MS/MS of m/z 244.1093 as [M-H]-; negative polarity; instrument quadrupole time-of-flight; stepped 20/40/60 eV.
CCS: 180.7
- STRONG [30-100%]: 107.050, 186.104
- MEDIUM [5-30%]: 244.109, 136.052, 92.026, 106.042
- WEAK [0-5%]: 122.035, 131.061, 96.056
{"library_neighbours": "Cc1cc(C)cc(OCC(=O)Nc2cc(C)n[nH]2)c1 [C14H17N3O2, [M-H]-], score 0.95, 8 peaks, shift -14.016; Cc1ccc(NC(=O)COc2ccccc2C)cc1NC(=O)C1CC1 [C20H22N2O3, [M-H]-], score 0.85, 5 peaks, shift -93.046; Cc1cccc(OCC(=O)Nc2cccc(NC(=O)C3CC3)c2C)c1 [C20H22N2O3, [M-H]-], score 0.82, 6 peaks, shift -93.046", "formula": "C13H15N3O2", "fragments": "186.104 C11H12N3-, 136.052 C6H6N3O-, 122.035 C5H4N3O-, 107.050 C7H7O-, 106.042 C5H4N3-, 92.026 C4H2N3-", "rdbe": "8", "smiles": "Cc1cccc(OCC(=O)Nc2cc(C)n[nH]2)c1", "name": "N-(3-methyl-1H-pyrazol-5-yl)-2-(3-methylphenoxy)acetamide"}
